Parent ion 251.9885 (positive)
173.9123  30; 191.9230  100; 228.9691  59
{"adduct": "[M+Na]+", "formula": "C5H12NO3PS2", "instrument": "Orbitrap ID-X", "collision_energy": "NCE 30"}
